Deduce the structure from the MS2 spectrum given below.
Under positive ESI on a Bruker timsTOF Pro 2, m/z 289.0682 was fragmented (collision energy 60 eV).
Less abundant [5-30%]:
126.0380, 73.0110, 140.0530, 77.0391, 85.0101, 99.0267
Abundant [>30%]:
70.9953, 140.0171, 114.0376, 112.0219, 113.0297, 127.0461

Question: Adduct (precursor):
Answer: [M+H]+
Question: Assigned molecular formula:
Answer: C11H16N2O3S2
Question: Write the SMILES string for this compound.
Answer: Cc1nc(C)c(C(=O)N2CCCS(=O)(=O)CC2)s1
